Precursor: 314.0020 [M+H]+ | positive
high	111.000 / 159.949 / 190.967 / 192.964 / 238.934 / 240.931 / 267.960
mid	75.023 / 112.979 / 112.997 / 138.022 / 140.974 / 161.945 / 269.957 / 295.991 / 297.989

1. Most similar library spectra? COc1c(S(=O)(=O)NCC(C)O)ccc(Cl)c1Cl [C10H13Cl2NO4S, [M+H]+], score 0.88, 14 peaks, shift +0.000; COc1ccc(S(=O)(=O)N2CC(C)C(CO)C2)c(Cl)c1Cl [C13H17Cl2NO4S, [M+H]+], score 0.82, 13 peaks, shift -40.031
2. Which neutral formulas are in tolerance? C10H13Cl2NO4S (+1.6 ppm), C12H6F3N3S2 (-2.6 ppm), C10H5F5NO3P (+6.4 ppm), C14H5Cl2N5 (+8.1 ppm); 74 CHNOPSFCl formulas within 10 ppm
3. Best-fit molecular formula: C10H13Cl2NO4S
4. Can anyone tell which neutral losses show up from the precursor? H2O (water) to 295.991
5. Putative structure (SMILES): COc1c(S(=O)(=O)NCCCO)ccc(Cl)c1Cl
6. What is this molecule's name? 3,4-dichloro-N-(3-hydroxypropyl)-2-methoxybenzene-1-sulfonamide
7. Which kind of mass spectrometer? Bruker timsTOF Pro 2
8. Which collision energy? stepped 20/40/60 eV
9. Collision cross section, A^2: 161.1
